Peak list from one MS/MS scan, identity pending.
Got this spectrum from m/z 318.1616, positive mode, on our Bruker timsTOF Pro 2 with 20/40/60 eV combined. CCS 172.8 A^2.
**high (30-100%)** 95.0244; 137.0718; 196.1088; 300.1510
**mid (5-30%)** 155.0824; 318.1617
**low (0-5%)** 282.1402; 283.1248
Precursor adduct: [M+H]+. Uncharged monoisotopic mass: 317.1540. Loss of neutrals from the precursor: H2O (water) to 300.1510, H4O2 (two waters) to 282.1402. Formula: C17H20FN3O2. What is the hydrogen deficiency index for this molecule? 9. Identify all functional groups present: amide; alcohol; benzene ring; pyrrolidine; imidazole; aryl fluoride. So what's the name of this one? 5-(4-fluorophenyl)-1-[1-(propan-2-yl)-1H-imidazole-4-carbonyl]pyrrolidin-3-ol. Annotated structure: CC(C)n1cnc(C(=O)N2CC(O)CC2c2ccc(F)cc2)c1.
